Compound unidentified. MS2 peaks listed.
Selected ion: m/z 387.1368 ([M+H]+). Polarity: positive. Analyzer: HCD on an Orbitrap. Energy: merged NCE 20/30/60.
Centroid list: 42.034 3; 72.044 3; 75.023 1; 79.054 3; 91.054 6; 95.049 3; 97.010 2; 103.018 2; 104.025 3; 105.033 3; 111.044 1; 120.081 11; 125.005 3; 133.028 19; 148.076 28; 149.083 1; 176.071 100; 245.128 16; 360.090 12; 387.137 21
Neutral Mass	386.1300
Precursor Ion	C20H23N2O4S+
Fragments	245.128 C14H17N2O2+, 176.071 C10H10NO2+, 148.076 C9H10NO+, 133.028 C8H5O2+, 120.081 C8H10N+, 104.025 C7H4O+, 91.054 C7H7+, 79.054 C6H7+
Diagnostic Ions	105.033 = benzoyl
Formula	C20H22N2O4S
Rdbe	11
Groups	amide, benzene ring
Smiles	CN(C)C(=O)c1cccc(C(=O)NC2CC(S(=O)(=O)c3ccccc3)C2)c1
